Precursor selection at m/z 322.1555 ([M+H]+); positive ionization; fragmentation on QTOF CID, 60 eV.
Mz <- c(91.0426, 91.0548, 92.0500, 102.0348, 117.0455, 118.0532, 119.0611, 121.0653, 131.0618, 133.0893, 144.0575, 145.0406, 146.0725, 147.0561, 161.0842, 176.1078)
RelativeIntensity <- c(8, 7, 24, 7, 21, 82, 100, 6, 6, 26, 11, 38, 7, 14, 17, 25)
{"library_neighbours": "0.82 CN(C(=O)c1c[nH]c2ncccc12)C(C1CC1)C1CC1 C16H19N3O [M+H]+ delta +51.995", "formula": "C19H19N3O2", "fragments": "145.0406 C8H5N2O+; 119.0611 C7H7N2+; 118.0532 C7H6N2+", "diagnostic_ions": "91.0548 = benzyl/tropylium", "smiles": "COc1ccc(C2CCCN2C(=O)c2c[nH]c3ncccc23)cc1"}
